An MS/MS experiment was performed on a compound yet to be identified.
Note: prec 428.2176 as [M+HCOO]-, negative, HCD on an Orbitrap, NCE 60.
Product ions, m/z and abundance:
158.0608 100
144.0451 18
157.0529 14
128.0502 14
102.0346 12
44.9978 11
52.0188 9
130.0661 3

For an [M+HCOO]- ion, the uncharged species has mass 428.2176 - 44.9982 = 383.2194 Da.
Mass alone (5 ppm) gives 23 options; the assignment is C22H29N3O3, error -3.9 ppm, RDBE 10.
What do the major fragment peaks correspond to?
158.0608 C10H8NO-, loss of C13H22N2O4
157.0529 C10H7NO-, loss of C13H23N2O4
144.0451 C9H6NO-, loss of C14H24N2O4
130.0661 C9H8N-, loss of C14H22N2O5
128.0502 C9H6N-, loss of C14H24N2O5
52.0188 C3H2N-, loss of C20H28N2O5
The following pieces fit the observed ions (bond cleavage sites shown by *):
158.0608 *Cn1ccc(=O)c2ccccc21
157.0529 *Cn1ccc(=O)c2ccccc21
144.0451 *n1ccc(=O)c2ccccc21
The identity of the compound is O=C(Cn1ccc(=O)c2ccccc21)NCC1(N2CCOCC2)CCCCC1, formula C22H29N3O3.
